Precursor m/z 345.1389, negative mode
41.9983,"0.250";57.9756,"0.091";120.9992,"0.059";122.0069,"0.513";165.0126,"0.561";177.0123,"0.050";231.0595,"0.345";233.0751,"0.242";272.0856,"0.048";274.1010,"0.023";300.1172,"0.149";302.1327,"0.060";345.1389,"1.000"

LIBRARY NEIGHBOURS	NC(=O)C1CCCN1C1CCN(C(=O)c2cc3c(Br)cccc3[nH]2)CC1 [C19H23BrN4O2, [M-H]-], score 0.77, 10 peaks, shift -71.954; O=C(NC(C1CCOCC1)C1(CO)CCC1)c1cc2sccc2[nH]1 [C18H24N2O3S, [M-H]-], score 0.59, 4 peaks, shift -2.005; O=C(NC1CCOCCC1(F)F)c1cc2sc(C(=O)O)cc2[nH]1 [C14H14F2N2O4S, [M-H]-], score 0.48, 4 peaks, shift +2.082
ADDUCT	[M-H]-
FORMULA	C17H22N4O2S
FRAGMENTS	302.1327 C16H20N3OS-, 300.1172 C16H18N3OS-, 233.0751 C12H13N2OS-, 231.0595 C12H11N2OS-, 165.0126 C7H5N2OS-, 122.0069 C6H4NS-, 120.9992 C6H3NS-, 41.9983 CNO-
NEUTRAL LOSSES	CHNO (isocyanic acid) to 302.1327, CH3NO (formamide (or NH3 + CO)) to 300.1172
SMILES	NC(=O)C1CCCN1C1CCN(C(=O)c2cc3ccsc3[nH]2)CC1
INSTRUMENT	Orbitrap ID-X, MSn scans merged into one pseudo-MS2
COLLISION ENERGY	merged NCE 20/40/45/60
